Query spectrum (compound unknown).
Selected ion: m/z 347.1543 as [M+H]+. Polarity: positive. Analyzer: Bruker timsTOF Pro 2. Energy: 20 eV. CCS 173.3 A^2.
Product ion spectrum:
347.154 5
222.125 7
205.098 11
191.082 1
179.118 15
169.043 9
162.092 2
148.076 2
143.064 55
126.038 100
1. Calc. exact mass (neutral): 346.1463
2. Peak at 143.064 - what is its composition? C6H11N2S+
3. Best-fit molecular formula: C17H22N4O2S
4. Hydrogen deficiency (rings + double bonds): 9
5. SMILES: C(=O)(NCCc1cccc(C(=O)NC)c1)NC(C)c1csc(C)n1
